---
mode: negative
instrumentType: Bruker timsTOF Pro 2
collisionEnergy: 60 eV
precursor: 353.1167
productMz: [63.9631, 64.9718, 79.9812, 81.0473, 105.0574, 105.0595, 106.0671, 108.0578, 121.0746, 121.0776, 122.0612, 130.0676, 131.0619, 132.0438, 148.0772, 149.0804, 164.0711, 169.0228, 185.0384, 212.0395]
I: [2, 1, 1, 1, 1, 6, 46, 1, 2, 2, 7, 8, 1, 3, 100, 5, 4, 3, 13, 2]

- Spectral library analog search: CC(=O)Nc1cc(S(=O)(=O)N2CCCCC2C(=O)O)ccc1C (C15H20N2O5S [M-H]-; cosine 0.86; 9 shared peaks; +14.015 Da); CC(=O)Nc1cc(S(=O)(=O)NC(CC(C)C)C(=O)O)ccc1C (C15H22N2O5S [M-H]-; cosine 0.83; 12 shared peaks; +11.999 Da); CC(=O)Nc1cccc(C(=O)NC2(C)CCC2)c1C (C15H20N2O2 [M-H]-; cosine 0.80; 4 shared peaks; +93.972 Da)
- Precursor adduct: [M-H]-
- What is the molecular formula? C16H22N2O5S
- What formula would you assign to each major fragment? 185.0384 C7H9N2O2S-, 148.0772 C9H10NO-, 132.0438 C8H6NO-, 130.0676 C9H8N-, 122.0612 C7H8NO-, 106.0671 C7H8N-, 105.0595 C7H7N-
- What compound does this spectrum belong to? 1-(3-acetamido-4-methylbenzenesulfonyl)-2-ethylpyrrolidine-2-carboxylic acid
- In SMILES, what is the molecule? CCC1(C(=O)O)CCCN1S(=O)(=O)c1ccc(C)c(NC(C)=O)c1
